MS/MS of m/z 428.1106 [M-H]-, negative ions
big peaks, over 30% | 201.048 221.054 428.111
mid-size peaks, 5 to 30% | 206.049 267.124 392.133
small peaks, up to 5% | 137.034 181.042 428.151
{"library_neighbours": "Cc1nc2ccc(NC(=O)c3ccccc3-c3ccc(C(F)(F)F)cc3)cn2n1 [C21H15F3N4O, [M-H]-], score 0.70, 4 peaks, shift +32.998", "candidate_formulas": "C18H19ClF3N5O2 (-0.1 ppm), C12H25FN7O3PS2 (-0.7 ppm), C12H26F3N3O6S2 (-8.5 ppm); 221 CHNOPSFCl formulas within 10 ppm", "formula": "C18H19ClF3N5O2", "precursor_ion": "C18H18ClF3N5O2-", "fragments": "392.133 C18H17F3N5O2-; 267.124 C15H15N4O-", "smiles": "N1(CC(F)(F)F)CCCC(NC(=O)c2nc(-n3nc(C)cc3C)ccc2Cl)C1=O", "instrument": "Bruker timsTOF Pro 2", "collision_energy": "20 eV", "ccs": "201.9"}
